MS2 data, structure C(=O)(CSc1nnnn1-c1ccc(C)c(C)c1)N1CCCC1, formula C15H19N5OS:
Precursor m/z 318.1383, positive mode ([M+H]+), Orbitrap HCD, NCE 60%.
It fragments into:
abundant, > 30 % | 102.0368 [C4H8NS+] 98.0597 [C5H8NO+]
less abundant, 5–30 % | 55.0540 [C4H7+] 70.0648 [C4H8N+] 144.0475 [C6H10NOS+] 147.0914 116.0525 [C5H10NS+] 112.0754 [C6H10NO+]
